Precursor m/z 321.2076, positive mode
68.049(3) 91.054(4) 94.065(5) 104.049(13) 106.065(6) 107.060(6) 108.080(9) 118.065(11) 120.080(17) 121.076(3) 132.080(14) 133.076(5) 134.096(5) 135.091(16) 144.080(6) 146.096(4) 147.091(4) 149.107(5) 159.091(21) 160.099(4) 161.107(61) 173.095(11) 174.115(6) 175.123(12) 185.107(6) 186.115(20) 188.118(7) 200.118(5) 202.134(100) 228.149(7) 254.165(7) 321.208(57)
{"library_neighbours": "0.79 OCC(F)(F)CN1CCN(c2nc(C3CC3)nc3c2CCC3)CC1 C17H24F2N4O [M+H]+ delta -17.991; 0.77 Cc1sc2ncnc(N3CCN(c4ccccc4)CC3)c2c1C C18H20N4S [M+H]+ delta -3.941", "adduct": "[M+H]+", "formula": "C20H24N4", "smiles": "c1ccc(N2CCN(c3nc(C4CC4)nc4c3CCC4)CC2)cc1", "instrument": "Orbitrap ID-X", "collision_energy": "60% (normalized)"}
